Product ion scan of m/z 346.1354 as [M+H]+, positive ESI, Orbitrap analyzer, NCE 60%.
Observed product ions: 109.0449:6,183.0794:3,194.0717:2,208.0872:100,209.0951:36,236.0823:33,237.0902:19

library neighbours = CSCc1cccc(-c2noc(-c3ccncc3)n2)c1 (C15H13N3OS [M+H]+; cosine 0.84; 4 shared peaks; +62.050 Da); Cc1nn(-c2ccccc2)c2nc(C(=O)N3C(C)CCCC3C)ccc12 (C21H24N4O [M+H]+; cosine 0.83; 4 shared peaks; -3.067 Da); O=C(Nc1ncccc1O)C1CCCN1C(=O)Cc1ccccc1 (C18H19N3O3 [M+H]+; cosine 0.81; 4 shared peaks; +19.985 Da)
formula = C21H16FN3O
name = LolCDE-IN-1
smiles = Fc1ccc(COc2cccc(-c3[nH]ncc3-c3ccncc3)c2)cc1
